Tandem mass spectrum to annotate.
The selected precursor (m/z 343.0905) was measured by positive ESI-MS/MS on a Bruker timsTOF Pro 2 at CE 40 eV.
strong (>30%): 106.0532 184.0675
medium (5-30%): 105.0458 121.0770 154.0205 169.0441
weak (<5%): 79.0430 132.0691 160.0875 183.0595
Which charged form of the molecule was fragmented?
[M+H]+
Determine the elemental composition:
C13H18N4O3S2
Output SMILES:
Cc1nc(S(=O)(=O)Nc2ccc(N=S(C)(C)=O)cc2)cn1C
